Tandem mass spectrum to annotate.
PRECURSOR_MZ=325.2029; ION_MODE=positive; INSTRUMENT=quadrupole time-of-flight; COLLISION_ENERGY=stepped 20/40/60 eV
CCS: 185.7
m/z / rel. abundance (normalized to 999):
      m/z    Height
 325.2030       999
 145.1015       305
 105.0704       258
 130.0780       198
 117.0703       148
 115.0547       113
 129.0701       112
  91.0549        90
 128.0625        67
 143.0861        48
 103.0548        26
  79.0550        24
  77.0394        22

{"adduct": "[M+H]+", "precursor_ion": "C19H25N4O+", "fragments": "145.1015 C11H13+, 130.0780 C10H10+, 105.0704 C8H9+", "formula": "C19H24N4O", "smiles": "CCn1nncc1C(=O)N(C1CC1)C1CC(c2ccccc2C)C1"}
